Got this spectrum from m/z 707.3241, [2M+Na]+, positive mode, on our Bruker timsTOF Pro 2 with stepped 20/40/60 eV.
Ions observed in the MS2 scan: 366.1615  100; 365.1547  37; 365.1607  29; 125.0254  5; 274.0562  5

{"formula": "C18H22N4O3", "smiles": "Cn1cc(CNC(=O)N2CCC(c3ccccc3C(=O)O)CC2)cn1"}
